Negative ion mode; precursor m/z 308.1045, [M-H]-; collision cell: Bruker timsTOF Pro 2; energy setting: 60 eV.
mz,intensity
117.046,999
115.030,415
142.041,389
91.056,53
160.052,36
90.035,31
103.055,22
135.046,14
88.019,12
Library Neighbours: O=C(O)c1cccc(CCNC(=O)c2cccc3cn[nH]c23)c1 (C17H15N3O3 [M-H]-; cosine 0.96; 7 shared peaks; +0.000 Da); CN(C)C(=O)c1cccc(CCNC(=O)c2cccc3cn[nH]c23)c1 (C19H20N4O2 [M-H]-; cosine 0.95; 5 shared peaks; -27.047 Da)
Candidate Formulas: C9H17ClFN7O2 (+0.5 ppm), C17H15N3O3 (+1.4 ppm), C14H22ClF2NS (-3.8 ppm); 40 CHNOPSFCl formulas within 10 ppm
Formula: C17H15N3O3
Smiles: O=C(O)c1ccc(CCNC(=O)c2cccc3cn[nH]c23)cc1
Name: 4-{2-[(1H-indazol-7-yl)formamido]ethyl}benzoic acid
